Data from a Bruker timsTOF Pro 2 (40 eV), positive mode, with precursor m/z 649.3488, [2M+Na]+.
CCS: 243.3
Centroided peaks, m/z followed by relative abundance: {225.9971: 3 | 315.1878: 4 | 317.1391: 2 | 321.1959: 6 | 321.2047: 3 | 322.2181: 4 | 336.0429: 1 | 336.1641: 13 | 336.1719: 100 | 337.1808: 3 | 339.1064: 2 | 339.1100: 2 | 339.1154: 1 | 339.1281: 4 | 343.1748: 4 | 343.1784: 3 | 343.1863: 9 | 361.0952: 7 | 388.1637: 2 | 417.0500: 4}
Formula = C18H23N3O2
